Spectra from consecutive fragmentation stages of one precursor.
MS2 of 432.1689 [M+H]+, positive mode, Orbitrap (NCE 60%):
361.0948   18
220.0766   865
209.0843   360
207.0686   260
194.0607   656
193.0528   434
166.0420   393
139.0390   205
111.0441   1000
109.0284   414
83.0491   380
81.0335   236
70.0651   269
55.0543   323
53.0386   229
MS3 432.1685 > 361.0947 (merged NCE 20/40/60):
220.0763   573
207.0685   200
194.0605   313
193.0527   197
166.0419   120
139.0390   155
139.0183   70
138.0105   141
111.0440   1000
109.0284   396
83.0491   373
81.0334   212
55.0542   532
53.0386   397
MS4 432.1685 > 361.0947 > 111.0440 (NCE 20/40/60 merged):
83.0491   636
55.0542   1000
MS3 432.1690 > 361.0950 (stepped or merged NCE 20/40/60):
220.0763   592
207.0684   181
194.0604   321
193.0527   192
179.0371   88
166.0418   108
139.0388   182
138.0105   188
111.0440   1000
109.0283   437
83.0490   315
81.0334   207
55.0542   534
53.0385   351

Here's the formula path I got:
C22H27ClN3O4+ -(C4H9N)-> C18H18ClN2O4+ -(C12H11ClN2O2)-> C6H7O2+
Molecular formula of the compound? C22H26ClN3O4. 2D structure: C1CN(Cc2cc(=O)c(OCC(=O)N3CCCC3)co2)CCN1c1cccc(Cl)c1.
